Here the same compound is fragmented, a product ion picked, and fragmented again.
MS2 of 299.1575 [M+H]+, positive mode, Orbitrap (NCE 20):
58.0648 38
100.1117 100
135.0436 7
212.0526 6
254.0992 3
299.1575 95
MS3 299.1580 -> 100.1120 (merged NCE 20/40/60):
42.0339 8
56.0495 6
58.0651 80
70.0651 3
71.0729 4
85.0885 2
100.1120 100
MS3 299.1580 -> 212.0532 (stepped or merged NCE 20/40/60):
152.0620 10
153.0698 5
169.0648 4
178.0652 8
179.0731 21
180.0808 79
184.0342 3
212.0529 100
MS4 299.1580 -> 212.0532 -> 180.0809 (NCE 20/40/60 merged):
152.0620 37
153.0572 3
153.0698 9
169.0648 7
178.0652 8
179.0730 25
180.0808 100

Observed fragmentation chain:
C18H23N2S+ -(C12H9NS)-> C6H14N+
C18H23N2S+ -(C5H13N)-> C13H10NS+ -(S)-> C13H10N+
{"formula": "C18H22N2S", "class": "Benzothiazines / Phenothiazines", "name": "trimeprazine", "smiles": "CC(CN(C)C)CN1c2ccccc2Sc2ccccc21"}
